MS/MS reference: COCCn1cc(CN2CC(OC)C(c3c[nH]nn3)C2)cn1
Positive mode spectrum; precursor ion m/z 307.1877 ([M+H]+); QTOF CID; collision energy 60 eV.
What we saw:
dominant [over 30%]: 81.0448 [C4H5N2+]
intermediate [5 to 30%]: 95.0609 [C5H7N2+]; 107.0608 [C6H7N2+]; 139.0871 [C7H11N2O+]
minor [up to 5%]: 80.0488 [C5H6N+]; 109.0775 [C6H9N2+]
